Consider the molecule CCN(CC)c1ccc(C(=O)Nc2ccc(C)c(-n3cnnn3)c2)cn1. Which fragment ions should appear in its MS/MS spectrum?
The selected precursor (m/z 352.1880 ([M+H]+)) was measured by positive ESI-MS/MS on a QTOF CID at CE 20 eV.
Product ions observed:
	149.0716|6
	151.1233|2
	177.1030|42
	296.1502|5
	306.1718|4
	324.1825|100
	352.1878|2
Ion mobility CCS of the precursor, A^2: 180.8
